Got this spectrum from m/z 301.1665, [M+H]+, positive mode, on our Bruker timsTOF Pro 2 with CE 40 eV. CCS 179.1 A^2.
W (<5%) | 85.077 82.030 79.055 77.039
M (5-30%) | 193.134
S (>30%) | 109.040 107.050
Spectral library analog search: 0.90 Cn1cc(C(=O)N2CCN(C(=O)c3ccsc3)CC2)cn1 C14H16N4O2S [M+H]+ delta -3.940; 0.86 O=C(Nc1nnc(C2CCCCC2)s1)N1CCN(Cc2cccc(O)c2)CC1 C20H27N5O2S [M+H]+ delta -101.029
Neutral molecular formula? C16H20N4O2
IHD? 9
Which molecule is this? 3-{[4-(5-methyl-1H-pyrazole-4-carbonyl)piperazin-1-yl]methyl}phenol
Assigned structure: Cc1[nH]ncc1C(=O)N1CCN(Cc2cccc(O)c2)CC1
